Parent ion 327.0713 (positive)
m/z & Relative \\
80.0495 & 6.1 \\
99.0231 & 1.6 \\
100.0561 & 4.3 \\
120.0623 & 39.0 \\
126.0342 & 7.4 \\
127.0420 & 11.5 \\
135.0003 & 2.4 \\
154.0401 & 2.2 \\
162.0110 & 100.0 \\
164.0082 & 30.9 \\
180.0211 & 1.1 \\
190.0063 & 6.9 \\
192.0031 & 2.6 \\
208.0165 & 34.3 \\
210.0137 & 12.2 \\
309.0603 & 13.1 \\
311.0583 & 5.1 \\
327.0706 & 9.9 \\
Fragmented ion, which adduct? [M+H]+
From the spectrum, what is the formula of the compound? C15H13ClF2N2O2
Main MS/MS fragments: 309.0603 C15H12ClF2N2O+; 162.0110 C9H5ClN+; 126.0342 C9H4N+; 120.0623 C5H8F2N+; 100.0561 C5H7FN+
How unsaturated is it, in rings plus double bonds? 9
Molecular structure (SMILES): O=C(c1ccc2ccc(Cl)cc2n1)N1CC(F)(F)CC1CO
Which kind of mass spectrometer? Bruker timsTOF Pro 2
CE: 20/40/60 eV combined
Collision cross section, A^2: 170.1
